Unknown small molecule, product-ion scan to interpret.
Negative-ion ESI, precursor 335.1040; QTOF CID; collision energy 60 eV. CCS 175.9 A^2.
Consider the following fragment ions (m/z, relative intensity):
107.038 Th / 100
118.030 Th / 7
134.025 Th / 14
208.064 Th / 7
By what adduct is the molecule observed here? [M-H]-
Neutral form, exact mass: 336.1110
To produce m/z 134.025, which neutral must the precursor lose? C12H11NO2
What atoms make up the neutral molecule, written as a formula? C19H16N2O4
Count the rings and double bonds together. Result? 13
Annotation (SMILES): COc1ccccc1NC(=O)c1ccccc1NC(=O)c1ccco1
